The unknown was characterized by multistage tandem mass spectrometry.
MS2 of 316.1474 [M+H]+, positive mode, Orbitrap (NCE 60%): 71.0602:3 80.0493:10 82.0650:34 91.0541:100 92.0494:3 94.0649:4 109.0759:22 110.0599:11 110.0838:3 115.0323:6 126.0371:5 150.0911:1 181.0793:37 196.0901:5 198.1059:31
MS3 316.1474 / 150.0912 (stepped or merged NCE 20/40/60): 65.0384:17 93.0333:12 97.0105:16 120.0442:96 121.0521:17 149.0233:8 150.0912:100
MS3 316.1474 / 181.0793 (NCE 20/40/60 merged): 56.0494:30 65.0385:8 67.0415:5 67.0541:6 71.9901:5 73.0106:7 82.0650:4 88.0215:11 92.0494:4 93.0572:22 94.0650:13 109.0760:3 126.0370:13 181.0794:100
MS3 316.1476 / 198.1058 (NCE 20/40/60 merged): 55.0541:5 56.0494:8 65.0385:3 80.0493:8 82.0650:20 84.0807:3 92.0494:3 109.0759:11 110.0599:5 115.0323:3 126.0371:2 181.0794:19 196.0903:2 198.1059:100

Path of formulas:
C17H22N3OS+, minus C8H10N2S gives C9H12NO+
C17H22N3OS+, minus C8H9NO gives C9H13N2S+
C17H22N3OS+, minus C8H6O gives C9H16N3S+
{"formula": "C17H21N3OS", "smiles": "CCc1nnc(C2CCN(C(=O)Cc3ccccc3)CC2)s1"}
